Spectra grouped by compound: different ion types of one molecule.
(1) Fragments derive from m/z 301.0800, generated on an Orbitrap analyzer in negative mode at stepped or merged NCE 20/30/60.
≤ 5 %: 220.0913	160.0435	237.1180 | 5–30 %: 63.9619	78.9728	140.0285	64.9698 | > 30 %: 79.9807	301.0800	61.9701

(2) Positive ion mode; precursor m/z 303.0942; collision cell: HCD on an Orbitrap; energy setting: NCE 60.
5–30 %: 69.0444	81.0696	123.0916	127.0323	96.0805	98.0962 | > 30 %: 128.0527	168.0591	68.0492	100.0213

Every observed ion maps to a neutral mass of 302.0873 from 301.0800 as [M-H]-, 302.0869 from 303.0942 as [M+H]+.
Q: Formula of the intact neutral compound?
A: C11H18N4O2S2
Q: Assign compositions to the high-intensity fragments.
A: from the [M-H]- precursor, 140.0285 C5H6N3S-, 79.9807 H2NO2S-, 78.9728 HNO2S-, 63.9619 O2S-, 61.9701 NOS-
Q: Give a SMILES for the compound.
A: NS(=O)(=O)CC1CCCN(c2nc(C3CC3)ns2)C1
